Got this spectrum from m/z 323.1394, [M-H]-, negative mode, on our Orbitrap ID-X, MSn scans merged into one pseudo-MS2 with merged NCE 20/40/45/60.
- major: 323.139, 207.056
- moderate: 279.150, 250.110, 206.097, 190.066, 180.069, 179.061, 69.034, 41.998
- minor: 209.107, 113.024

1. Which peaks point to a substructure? 41.998 = cyanate
2. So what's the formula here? C19H20N2O3
3. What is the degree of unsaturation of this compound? 11
4. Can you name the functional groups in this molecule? carboxylic acid; amide; benzene ring; indole
5. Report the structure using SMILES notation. CCn1c2ccccc2c2cc(NC(=O)CCCC(=O)O)ccc21
